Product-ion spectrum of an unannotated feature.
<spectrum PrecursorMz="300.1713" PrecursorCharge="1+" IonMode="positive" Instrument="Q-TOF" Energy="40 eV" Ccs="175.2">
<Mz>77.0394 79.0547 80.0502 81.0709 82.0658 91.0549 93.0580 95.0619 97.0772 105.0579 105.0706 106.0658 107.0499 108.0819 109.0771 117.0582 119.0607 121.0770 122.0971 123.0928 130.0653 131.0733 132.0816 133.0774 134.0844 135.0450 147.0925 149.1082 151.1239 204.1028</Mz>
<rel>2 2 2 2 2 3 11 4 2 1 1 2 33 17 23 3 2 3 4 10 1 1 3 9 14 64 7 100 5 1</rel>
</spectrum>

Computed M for [M+H]+: 300.1713 - 1.0073 = 299.1640
Mass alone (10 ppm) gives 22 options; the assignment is C17H21N3O2, error +2.2 ppm, RDBE 9.
Given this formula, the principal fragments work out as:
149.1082 C9H13N2+, loss of C8H9NO2
135.0450 C8H7O2+, loss of C9H15N3
134.0844 C8H10N2+, loss of C9H12NO2
133.0774 C8H9N2+, loss of C9H13NO2
123.0928 C7H11N2+, loss of C10H11NO2
109.0771 C6H9N2+, loss of C11H13NO2
108.0819 C7H10N+, loss of C10H12N2O2
107.0499 C7H7O+, loss of C10H15N3O
93.0580 C6H7N+, loss of C11H15N2O2
Portions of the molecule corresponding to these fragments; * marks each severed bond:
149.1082 *CCCC(*)c1c(C)n[nH]c1C
135.0450 *Cc1ccc(C(=O)O)cc1
134.0844 *CCC(*)c1c(C)n[nH]c1C
133.0774 *CCC(*)c1c(C)n[nH]c1C
Compound: c1(CN2CCCC2c2c(C)n[nH]c2C)ccc(C(=O)O)cc1; Formula: C17H21N3O2
